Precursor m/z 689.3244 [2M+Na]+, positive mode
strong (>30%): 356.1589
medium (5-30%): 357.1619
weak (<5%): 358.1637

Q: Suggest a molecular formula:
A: C17H23N3O4
Q: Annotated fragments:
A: 356.1589 C17H23N3NaO4+
Q: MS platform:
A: Bruker timsTOF Pro 2
Q: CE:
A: 20 eV
Q: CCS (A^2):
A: 256.8
